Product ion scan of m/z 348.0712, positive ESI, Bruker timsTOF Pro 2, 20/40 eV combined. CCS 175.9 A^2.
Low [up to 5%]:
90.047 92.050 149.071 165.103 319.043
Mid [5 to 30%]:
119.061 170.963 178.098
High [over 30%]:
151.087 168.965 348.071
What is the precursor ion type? [M+H]+. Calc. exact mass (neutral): 347.0633. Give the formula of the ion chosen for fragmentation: C16H19BrN3O+. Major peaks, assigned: 178.098 C9H12N3O+; 168.965 C7H6Br+; 151.087 C8H11N2O+; 119.061 C7H7N2+; 90.047 C7H6+. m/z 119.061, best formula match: C7H7N2+. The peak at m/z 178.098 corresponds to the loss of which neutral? C7H7Br. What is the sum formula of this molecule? C16H18BrN3O. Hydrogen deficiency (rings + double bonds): 9. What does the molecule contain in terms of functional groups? methoxy; tertiary amine; benzene ring; pyrimidine; aryl bromide. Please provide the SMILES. C1CN(Cc2ccccc2Br)Cc2cnc(COC)nc21.
